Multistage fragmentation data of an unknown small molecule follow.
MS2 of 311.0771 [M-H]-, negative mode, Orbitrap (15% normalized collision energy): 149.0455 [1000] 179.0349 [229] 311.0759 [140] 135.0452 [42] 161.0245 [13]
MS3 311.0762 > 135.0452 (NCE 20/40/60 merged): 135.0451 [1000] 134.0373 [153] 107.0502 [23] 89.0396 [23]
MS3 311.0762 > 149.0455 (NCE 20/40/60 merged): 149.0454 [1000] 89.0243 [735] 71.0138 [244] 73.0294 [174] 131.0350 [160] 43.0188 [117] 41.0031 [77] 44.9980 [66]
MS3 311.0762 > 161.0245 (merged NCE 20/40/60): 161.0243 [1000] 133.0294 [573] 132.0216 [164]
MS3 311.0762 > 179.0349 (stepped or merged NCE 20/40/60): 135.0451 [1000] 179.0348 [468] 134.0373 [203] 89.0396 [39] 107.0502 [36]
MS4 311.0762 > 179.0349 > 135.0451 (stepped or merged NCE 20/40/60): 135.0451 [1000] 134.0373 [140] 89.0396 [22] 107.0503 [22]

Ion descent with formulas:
C14H15O8- -(C6H8O6)-> C8H7O2-
C14H15O8- -(C9H6O3)-> C5H9O5-
C14H15O8- -(C5H10O5)-> C9H5O3-
C14H15O8- -(C5H8O4)-> C9H7O4- -(CO2)-> C8H7O2-
{"formula": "C14H16O8", "smiles": "O=C(O)C(C)(O)C(O)COC(=O)C=Cc1ccc(O)c(O)c1", "name": "4-[(E)-3-(3,4-dihydroxyphenyl)prop-2-enoyl]oxy-2,3-dihydroxy-2-methylbutanoic acid"}
